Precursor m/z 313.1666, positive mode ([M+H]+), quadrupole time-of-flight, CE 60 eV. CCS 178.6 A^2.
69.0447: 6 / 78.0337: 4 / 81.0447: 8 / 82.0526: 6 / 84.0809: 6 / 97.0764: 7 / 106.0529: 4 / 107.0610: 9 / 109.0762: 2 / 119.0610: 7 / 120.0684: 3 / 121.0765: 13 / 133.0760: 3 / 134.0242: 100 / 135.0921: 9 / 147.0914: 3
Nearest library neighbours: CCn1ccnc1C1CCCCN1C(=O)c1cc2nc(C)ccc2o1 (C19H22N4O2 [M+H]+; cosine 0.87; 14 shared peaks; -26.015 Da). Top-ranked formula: C17H20N4O2. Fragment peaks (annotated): 135.0921 C8H11N2+; 134.0242 C7H4NO2+; 121.0765 C7H9N2+; 119.0610 C7H7N2+; 107.0610 C6H7N2+; 97.0764 C5H9N2+; 84.0809 C5H10N+; 81.0447 C4H5N2+. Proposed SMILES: CCn1ccnc1C1CCCCN1C(=O)c1cc(C#N)oc1C. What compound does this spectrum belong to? 4-[2-(1-ethyl-1H-imidazol-2-yl)piperidine-1-carbonyl]-5-methylfuran-2-carbonitrile.
